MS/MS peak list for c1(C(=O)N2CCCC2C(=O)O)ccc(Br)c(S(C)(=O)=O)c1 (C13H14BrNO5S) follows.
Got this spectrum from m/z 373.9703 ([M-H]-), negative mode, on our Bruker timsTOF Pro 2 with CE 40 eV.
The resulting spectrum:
+++ (above 30% of base peak): [78.920 [Br-] 188.989 [C9H3NO2S-] 217.020]
++ (5-30%): [78.987 [CH3O2S-] 133.000 171.067 222.024 [C10H8NO3S-] 235.030 [C11H9NO3S-] 250.052 [C12H12NO3S-]]
+ (below 5%): [63.964 [O2S-] 171.071 216.009 216.015]
CCS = 170.3
